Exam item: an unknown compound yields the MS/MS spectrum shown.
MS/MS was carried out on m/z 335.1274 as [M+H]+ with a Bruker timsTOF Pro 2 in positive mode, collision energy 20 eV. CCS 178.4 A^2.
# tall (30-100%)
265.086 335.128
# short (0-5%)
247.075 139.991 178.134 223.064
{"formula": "C16H19ClN4O2", "smiles": "CC(C)c1nc(C2CCCN(C(=O)c3ccc(Cl)cn3)C2)no1"}
